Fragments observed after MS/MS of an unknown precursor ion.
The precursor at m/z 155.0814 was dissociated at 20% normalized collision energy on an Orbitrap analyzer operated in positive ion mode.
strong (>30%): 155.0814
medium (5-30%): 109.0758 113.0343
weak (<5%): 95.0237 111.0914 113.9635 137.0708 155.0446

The [M+H]+ assignment implies a neutral mass of 155.0814 - 1.0073 = 154.0741 Da.
The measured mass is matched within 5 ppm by C7H10N2O2 alone (-0.7 ppm, RDBE 4).
Product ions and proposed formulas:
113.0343 C4H5N2O2+, loss of propene (C3H6)
109.0758 C6H9N2+, loss of formic acid (or H2O + CO) (CH2O2)
95.0237 C4H3N2O+, loss of C3H8O
Fragment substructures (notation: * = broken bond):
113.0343 *n1cnc(C(=O)O)c1
109.0758 *c1cn(C(C)C)cn1
95.0237 *C(=O)c1cn(*)cn1
All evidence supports C7H10N2O2 with the connectivity CC(C)n1cnc(C(=O)O)c1.
